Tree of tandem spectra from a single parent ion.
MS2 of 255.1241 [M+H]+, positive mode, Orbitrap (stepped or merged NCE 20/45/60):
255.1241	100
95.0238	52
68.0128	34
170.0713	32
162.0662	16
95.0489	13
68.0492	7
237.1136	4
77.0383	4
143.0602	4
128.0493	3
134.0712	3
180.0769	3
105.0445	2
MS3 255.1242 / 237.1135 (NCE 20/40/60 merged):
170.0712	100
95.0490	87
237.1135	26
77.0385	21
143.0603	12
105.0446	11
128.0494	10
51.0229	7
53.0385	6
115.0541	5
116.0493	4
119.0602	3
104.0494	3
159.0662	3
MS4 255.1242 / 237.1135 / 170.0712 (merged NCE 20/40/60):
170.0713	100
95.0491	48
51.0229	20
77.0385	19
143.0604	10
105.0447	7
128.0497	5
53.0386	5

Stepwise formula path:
C14H15N4O+, minus H2O gives C14H13N4+, minus C4H5N gives C10H8N3+
{"formula": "C14H14N4O", "smiles": "Nc1nc(C2CC2)ncc1C(=O)Nc1ccccc1"}
